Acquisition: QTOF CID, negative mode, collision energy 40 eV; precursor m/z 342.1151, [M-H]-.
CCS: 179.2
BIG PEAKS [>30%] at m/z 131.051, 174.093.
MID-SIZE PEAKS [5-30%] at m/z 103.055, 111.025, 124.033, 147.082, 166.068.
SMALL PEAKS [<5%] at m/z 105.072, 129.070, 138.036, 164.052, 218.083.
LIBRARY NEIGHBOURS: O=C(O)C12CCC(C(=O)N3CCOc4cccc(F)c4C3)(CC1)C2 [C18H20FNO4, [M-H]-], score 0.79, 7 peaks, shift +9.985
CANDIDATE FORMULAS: C19H18FNO4 (+1.1 ppm), C14H21F4NO2S (-1.6 ppm), C10H17F4N7S (+6.3 ppm); 65 CHNOPSFCl formulas within 10 ppm
FORMULA: C19H18FNO4
PRECURSOR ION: C19H17FNO4-
SMILES: O=C(O)c1ccccc1CCC(=O)N1CCOc2ccc(F)cc2C1
